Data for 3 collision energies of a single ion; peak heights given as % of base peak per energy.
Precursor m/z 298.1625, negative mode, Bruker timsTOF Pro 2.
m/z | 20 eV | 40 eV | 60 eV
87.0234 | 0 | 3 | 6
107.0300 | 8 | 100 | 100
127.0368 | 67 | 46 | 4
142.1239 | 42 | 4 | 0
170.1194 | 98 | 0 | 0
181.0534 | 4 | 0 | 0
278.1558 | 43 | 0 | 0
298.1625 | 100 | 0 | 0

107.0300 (C7H4F-) becomes the base peak at high energy, while 298.1625 (C16H22F2NO2-) holds that role at low energy.
In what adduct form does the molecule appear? [M-H]-
So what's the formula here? C16H23F2NO2
Please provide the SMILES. CCC(CC)(CCO)CNC(=O)c1cc(C)c(F)cc1F
